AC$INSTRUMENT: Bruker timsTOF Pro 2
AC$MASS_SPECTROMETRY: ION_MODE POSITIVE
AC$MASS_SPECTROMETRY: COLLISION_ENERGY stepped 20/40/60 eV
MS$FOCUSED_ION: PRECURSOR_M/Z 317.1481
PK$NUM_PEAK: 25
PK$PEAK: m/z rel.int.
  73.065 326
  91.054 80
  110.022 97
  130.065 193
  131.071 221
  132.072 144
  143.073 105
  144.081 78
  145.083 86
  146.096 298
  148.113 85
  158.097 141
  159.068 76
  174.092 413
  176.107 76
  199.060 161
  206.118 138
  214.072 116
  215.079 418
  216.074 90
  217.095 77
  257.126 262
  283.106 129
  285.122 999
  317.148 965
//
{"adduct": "[M+H]+", "neutral_mass": "316.1399", "formula": "C15H19F3N2O2", "fragments": "285.122 C14H16F3N2O+, 257.126 C13H16F3N2+, 215.079 C10H10F3N2+, 199.060 C10H8F3N+, 174.092 C11H12NO+, 146.096 C10H12N+, 130.065 C9H8N+, 73.065 C4H9O+", "neutral_losses": "CH4O (methanol) to 285.122", "rdbe": "6", "smiles": "C1c2cccc(NC(=O)C(C)(C)OC)c2CN1CC(F)(F)F"}
